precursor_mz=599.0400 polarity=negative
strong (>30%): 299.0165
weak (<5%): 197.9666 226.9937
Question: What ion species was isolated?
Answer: [2M-H]-
Question: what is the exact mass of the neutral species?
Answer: 300.0238
Question: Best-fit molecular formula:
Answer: C11H12N2O4S2
Question: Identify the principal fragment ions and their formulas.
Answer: 299.0165 C11H11N2O4S2-
Question: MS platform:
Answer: Bruker timsTOF Pro 2
Question: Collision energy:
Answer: 20 eV
Question: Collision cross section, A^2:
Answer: 218.2
